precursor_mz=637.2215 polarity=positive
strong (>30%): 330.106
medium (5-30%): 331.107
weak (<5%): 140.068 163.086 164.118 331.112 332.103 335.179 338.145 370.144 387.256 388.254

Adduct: [2M+Na]+
Formula: C12H19F2N3O2S
Groups: sulfonamide, piperidine, pyrazole
Smiles: Cc1nn(CC(F)F)c(C)c1S(=O)(=O)N1CCCCC1
Instrument: Bruker timsTOF Pro 2
Collision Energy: 20/40/60 eV combined
Ccs: 246.4
